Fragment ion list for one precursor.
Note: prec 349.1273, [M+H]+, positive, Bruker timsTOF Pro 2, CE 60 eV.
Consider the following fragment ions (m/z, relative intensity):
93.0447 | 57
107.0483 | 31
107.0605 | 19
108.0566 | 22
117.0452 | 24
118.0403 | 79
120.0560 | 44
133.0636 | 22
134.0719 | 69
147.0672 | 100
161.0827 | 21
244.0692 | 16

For [M+H]+ the neutral molecule weighs 349.1273 - 1.0073 = 348.1200.
Only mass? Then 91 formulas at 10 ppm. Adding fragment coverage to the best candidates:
C12H21N4O6P +0.4 ppm, 100%
C17H15F3N4O +0.7 ppm, 100%
C15H12N10O +1.3 ppm, 100%
C15H20N6S2 +2.7 ppm, 100%
C20H14F2N4 +3.9 ppm, 100%
Candidates C17H15F3N4O and C15H12N10O share identical fragment coverage; final call C17H15F3N4O (+0.7 ppm, RDBE 11).
Peak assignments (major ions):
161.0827 C8H9N4+, loss of C9H7F3O
133.0636 C9H9O+, loss of C8H7F3N4
120.0560 C6H6N3+, loss of C11H10F3NO
118.0403 C6H4N3+, loss of C11H12F3NO
107.0483 C7H7O+, loss of C10H9F3N4
So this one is 4-{7H-pyrrolo[2,3-d]pyrimidin-4-yl}-2-[2-(trifluoromethyl)phenyl]morpholine, C17H15F3N4O, with SMILES FC(F)(F)c1ccccc1C1CN(c2ncnc3[nH]ccc23)CCO1.
